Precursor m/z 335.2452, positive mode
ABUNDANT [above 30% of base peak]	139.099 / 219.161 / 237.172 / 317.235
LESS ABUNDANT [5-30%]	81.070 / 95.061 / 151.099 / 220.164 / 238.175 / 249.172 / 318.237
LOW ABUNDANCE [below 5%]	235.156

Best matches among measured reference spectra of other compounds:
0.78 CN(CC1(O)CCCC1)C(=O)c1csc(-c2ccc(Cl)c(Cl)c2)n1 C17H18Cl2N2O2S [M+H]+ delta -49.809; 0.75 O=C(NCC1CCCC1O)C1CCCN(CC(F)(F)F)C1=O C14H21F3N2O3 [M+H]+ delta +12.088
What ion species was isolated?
[M+H]+
Neutral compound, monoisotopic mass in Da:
334.2369
Best-fit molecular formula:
C18H30N4O2
Which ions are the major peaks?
317.235 C18H29N4O+, 237.172 C12H21N4O+, 219.161 C12H19N4+, 139.099 C6H11N4+, 81.070 C6H9+
Identify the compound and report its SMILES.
CN(CC1(O)CCCC1)c1cc(N(C)CC2(O)CCCC2)ncn1
MS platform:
Bruker timsTOF Pro 2
Which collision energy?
40 eV
Collision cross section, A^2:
186.6
